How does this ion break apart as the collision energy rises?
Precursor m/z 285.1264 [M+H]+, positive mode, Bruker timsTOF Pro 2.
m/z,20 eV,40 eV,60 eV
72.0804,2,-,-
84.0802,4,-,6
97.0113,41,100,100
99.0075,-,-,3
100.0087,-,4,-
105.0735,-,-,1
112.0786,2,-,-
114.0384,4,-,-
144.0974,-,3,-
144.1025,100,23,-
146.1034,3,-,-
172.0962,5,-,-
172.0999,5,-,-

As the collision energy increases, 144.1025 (C7H14NO2+) gives way to 97.0113 (C5H5S+) as the dominant ion.
Which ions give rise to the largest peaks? 144.1025 C7H14NO2+, 97.0113 C5H5S+
Based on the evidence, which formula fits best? C13H20N2O3S
Identify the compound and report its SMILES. COCC(=O)NC(C(=O)NCc1ccsc1)C(C)C
Can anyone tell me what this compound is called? (2S)-2-(2-methoxyacetamido)-3-methyl-N-[(thiophen-3-yl)methyl]butanamide
